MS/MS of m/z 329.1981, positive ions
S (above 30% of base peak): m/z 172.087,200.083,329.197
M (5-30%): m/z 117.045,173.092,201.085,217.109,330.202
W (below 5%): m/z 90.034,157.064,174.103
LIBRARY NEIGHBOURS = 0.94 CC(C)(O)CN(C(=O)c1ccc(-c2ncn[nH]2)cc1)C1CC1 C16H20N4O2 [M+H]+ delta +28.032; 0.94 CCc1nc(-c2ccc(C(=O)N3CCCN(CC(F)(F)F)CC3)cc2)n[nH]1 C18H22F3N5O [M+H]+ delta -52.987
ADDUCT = [M+H]+
NEUTRAL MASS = 328.1899
FORMULA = C18H24N4O2
RDBE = 9
SMILES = CCc1nc(-c2ccc(C(=O)NCC3(C)CCCCO3)cc2)n[nH]1
INSTRUMENT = Bruker timsTOF Pro 2
COLLISION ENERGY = stepped 20/40/60 eV
CCS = 187.4
